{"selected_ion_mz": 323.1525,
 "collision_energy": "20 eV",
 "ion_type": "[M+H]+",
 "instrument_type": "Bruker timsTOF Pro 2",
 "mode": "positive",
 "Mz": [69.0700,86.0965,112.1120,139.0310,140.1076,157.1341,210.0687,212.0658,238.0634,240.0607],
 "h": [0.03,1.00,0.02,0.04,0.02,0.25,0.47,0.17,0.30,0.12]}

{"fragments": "238.0634 C12H13ClNO2+; 210.0687 C11H13ClNO+; 157.1341 C8H17N2O+; 139.0310 C8H8Cl+; 86.0965 C5H12N+", "formula": "C17H23ClN2O2", "rdbe": "7", "smiles": "CC(NC(=O)CCc1ccccc1Cl)C(=O)NC1CCCC1", "name": "2-[3-(2-chlorophenyl)propanamido]-N-cyclopentylpropanamide"}
